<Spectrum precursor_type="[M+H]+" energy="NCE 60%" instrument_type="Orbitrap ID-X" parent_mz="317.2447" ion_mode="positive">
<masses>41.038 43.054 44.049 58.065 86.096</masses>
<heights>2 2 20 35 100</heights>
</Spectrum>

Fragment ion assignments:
86.096 C5H12N+, 58.065 C3H8N+, 44.049 C2H6N+
Peak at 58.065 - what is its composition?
C3H8N+
Formula:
C17H28N6
Report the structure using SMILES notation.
c1(CN(C)CCC)nc2nc(C)cc(N3CCCCCC3)n2n1
Which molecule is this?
{[7-(AZEPAN-1-YL)-5-METHYL-[1,2,4]TRIAZOLO[1,5-A]PYRIMIDIN-2-YL]METHYL}(METHYL)PROPYLAMINE
